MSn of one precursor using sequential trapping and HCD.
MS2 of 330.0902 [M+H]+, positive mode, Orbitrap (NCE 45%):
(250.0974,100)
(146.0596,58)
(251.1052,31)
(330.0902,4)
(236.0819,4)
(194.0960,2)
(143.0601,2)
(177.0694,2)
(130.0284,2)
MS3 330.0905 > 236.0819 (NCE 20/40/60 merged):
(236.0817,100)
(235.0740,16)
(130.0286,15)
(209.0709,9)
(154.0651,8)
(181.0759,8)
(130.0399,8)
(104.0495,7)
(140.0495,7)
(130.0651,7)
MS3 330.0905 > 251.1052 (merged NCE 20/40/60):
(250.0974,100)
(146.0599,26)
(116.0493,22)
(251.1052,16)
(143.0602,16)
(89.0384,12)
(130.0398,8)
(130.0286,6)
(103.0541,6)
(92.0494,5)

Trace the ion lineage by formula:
C16H16N3O3S+ -(C2H6O2S)-> C14H10N3O+
C16H16N3O3S+ -(CH3O2S)-> C15H13N3O+
formula	C16H15N3O3S
smiles	Cc1nn(-c2ccc(NS(C)(=O)=O)cc2)c(=O)c2ccccc12
name	N-[4-(4-methyl-1-oxophthalazin-2(1H)-yl)phenyl]methanesulfonamide
